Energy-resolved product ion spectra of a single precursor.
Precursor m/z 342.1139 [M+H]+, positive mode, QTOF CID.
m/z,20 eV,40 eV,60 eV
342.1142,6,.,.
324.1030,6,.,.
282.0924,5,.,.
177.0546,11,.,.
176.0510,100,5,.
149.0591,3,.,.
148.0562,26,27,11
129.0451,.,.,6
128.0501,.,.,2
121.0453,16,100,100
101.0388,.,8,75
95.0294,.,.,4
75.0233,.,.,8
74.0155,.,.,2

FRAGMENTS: 176.0510 C10H7FNO+; 148.0562 C9H7FN+; 101.0388 C8H5+
FORMULA: C19H16FNO4
SMILES: c1cc(OCc2coc(-c3cccc(F)c3)n2)ccc1CCC(=O)O
